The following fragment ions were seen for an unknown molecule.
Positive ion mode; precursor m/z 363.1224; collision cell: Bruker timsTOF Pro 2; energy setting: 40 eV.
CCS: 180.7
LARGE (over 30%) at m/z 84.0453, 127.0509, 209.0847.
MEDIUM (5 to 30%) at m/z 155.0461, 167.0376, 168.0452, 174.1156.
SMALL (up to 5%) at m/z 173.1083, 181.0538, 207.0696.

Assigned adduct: [M+H]+. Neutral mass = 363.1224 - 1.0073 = 362.1151 Da.
Formula: C17H19ClN4O3, +1.5 ppm, RDBE 10 (one of 116 candidates at 10 ppm).
Main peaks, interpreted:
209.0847 C11H14ClN2+, loss of C6H6N2O3
207.0696 C11H12ClN2+, loss of C6H8N2O3
181.0538 C9H10ClN2+, loss of C8H10N2O3
174.1156 C11H14N2+, loss of C6H6ClN2O3
167.0376 C8H8ClN2+, loss of C9H12N2O3
127.0509 C5H7N2O2+, loss of C12H13ClN2O
84.0453 C4H6NO+, loss of C13H14ClN3O2
We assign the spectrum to 1-[2-(6-chloro-4-cyclopropyl-1,2,3,4-tetrahydroquinoxalin-1-yl)-2-oxoethyl]-1,3-diazinane-2,4-dione, formula C17H19ClN4O3, SMILES C1CN(C2CC2)c2cc(Cl)ccc2N1C(=O)CN1CCC(=O)NC1=O.
